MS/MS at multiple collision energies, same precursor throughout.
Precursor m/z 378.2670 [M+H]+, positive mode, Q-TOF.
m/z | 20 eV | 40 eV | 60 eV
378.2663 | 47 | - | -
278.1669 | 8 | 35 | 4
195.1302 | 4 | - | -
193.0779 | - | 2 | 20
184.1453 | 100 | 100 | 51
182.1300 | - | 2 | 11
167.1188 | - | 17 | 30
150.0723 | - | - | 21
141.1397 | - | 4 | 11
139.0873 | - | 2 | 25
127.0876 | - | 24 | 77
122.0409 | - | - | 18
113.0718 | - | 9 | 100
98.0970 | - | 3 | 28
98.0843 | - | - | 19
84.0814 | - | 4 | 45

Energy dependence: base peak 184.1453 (C9H18N3O+) at low CE -> 113.0718 (C5H9N2O+) at high CE.
{"formula": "C20H32FN5O", "smiles": "CC(CN1CCN(C)CC1)NC(=O)N1CCC(Nc2ccccc2F)CC1"}
